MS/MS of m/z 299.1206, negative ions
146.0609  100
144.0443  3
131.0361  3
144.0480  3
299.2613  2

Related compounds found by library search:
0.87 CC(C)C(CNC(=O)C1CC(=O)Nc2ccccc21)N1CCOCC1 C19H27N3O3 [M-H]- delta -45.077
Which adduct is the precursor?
[M-H]-
Give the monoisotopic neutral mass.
300.1274
Suggest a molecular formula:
C17H17FN2O2
Structural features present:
amide; benzene ring; pyridine; aryl fluoride
Inferred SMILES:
c1(=O)ccc2c([nH]1)CCCC2NC(=O)Cc1cccc(F)c1
Compound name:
2-(3-fluorophenyl)-N-(2-oxo-1,2,5,6,7,8-hexahydroquinolin-5-yl)acetamide
MS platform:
Bruker timsTOF Pro 2
CE:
stepped 20/40/60 eV
CCS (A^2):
181.7
